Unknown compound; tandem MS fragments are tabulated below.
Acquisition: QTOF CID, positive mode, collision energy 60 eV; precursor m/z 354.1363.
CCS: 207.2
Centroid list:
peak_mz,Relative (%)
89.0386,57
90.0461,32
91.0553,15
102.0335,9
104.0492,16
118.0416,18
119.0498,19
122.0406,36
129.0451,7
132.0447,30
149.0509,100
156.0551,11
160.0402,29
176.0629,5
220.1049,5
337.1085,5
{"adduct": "[M+H]+", "formula": "C18H16FN5O2", "smiles": "NC(=O)NCc1ccc(C(=O)Nc2c[nH]nc2-c2ccccc2F)cc1"}
